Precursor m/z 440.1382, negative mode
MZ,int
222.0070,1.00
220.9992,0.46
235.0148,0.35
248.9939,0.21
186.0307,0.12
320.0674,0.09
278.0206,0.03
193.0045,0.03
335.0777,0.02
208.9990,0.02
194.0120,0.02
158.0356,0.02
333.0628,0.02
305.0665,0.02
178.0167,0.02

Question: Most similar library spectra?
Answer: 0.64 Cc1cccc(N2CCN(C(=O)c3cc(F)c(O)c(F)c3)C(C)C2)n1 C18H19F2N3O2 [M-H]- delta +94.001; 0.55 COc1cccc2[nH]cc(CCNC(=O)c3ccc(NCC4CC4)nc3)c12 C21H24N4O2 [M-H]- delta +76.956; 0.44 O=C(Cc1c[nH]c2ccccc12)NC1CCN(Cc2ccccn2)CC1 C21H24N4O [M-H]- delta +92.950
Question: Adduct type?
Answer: [M-H]-
Question: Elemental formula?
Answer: C23H24ClN3O4
Question: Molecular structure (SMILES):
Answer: Cc1c(CC(=O)N2CCN(CCc3ccccn3)CC2)c(=O)oc2cc(O)c(Cl)cc12
Question: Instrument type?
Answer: Orbitrap ID-X
Question: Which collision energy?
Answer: NCE 60%
